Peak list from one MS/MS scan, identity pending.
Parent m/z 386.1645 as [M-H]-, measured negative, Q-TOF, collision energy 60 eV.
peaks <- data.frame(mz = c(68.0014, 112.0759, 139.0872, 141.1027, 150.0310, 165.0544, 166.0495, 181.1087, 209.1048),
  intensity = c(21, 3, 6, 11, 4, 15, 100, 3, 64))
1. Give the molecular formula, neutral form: C19H25N5O2S
2. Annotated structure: CC(C)C1C(=O)NCCN1C(=O)Nc1nnc(C(C)(C)c2ccccc2)s1
